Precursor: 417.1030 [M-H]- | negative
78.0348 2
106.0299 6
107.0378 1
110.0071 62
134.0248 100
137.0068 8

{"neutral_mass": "418.1100", "candidate_formulas": "C23H24Cl2O3 (+0.1 ppm), C22H18N4O3S (+0.8 ppm), C13H24ClF5N2O3S (-3.2 ppm), C11H20F2N6O7S (+4.9 ppm), C11H19Cl2F3N10 (-4.9 ppm); 120 CHNOPSFCl formulas within 5 ppm", "formula": "C22H18N4O3S", "precursor_ion": "C22H17N4O3S-", "fragments": "137.0068 C7H5OS-, 134.0248 C7H4NO2-, 110.0071 C5H4NS-, 106.0299 C6H4NO-", "smiles": "O=C(CSc1ccncc1)Nc1ccc(OCc2nnc(-c3ccccc3)o2)cc1", "name": "N-{4-[(5-PHENYL-1,3,4-OXADIAZOL-2-YL)METHOXY]PHENYL}-2-(PYRIDIN-4-YLSULFANYL)ACETAMIDE", "instrument": "Orbitrap ID-X", "collision_energy": "NCE 60"}
